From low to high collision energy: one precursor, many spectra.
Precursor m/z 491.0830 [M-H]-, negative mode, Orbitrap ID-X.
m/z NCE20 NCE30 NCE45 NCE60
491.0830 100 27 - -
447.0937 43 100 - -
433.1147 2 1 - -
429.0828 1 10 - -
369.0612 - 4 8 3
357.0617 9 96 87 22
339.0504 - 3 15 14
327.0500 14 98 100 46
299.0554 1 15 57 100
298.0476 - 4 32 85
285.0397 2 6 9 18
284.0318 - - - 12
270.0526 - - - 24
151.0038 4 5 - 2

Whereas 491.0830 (C22H19O13-) is the most intense fragment under gentle conditions, 299.0554 (C16H11O6-) prevails under harsh ones.
FORMULA: C22H20O13
CLASS: Benzenoids / Anthracenes
SMILES: Cc1c(C(=O)O)c(O)cc2c1C(=O)c1c(O)c(C3OC(CO)C(O)C(O)C3O)c(O)c(O)c1C2=O
NAME: Carminic acid
